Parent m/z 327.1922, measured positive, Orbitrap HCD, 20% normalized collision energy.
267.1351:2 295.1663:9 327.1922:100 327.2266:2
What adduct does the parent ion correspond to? [M+H]+. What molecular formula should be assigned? C17H22N6O. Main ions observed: 295.1663 C16H19N6+. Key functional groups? methoxy; aniline nitrogen; benzene ring; pyrazole; pyrimidine. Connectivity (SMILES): COCCCNc1nc(Nc2ccccc2C)c2cnn(C)c2n1.
